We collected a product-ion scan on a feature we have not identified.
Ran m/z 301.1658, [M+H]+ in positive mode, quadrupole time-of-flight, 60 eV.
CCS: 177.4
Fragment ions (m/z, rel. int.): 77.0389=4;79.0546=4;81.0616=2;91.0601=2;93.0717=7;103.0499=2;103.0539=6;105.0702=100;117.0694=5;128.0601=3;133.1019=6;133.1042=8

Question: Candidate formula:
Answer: C16H20N4O2
Question: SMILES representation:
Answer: Cc1ccc(C(C)(C)C(=O)NCC(=O)Nc2cn[nH]c2)cc1
